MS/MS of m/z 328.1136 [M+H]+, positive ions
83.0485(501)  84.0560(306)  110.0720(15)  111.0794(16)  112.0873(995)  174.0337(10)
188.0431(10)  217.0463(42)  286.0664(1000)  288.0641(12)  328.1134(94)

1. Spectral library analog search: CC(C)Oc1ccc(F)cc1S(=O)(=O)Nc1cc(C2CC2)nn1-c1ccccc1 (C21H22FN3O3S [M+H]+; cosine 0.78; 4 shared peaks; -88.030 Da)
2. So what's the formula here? C14H18FN3O3S
3. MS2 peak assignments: 286.0664 C11H13FN3O3S+; 112.0873 C5H10N3+; 84.0560 C3H6N3+
4. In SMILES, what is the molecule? CCn1nccc1NS(=O)(=O)c1cc(F)ccc1OC(C)C
5. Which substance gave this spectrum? N-(1-ethyl-1H-pyrazol-5-yl)-5-fluoro-2-(propan-2-yloxy)benzene-1-sulfonamide
6. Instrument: Bruker timsTOF Pro 2
7. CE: stepped 20/40/60 eV
8. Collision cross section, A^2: 172.4
